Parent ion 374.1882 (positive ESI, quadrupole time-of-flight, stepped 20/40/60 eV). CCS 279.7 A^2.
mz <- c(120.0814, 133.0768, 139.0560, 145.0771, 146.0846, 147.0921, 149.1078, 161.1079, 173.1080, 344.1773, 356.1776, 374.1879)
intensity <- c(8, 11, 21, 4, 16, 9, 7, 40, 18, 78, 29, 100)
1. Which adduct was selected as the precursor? [M+H]+
2. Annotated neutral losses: H2O (water) to 356.1776, CH2O (formaldehyde) to 344.1773
3. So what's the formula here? C20H24FN3O3
4. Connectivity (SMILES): COc1ccc(CC(=O)N2CCc3c(ncn3C)C23CCOCC3)c(F)c1
